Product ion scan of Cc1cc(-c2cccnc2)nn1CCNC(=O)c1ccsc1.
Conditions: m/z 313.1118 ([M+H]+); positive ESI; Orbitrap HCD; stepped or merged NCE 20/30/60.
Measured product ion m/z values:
+++ (over 30%)	313.1117,154.0320,110.9898
++ (5 to 30%)	160.0869
+ (up to 5%)	186.1026,117.0572
